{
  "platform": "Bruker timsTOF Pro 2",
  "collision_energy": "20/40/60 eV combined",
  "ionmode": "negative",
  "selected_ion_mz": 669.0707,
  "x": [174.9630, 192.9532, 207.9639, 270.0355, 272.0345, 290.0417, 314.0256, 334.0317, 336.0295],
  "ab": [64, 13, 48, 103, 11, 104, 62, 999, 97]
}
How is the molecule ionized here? [2M-H]-
Deduce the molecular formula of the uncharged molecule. C13H15ClFNO4S
Annotated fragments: 207.9639 C6H4ClFNO2S-
Q: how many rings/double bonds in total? 6
Enter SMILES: O=C(O)CCC1CCCN1S(=O)(=O)c1cccc(Cl)c1F
Identity: 3-[1-(3-chloro-2-fluorobenzenesulfonyl)pyrrolidin-2-yl]propanoic acid
